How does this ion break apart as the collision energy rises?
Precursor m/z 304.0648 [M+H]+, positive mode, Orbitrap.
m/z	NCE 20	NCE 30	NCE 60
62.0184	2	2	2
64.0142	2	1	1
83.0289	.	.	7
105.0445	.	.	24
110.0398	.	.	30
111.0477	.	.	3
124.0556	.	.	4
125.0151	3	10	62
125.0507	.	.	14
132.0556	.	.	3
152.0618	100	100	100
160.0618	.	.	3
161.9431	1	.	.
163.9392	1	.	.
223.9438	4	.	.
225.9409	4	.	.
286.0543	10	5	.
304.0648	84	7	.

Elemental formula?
C15H11ClFN3O
Name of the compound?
EDJ-MED-c8e7a002-13
Compound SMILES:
O=C(Cc1cccc(Cl)c1)Nc1n[nH]c2cccc(F)c12
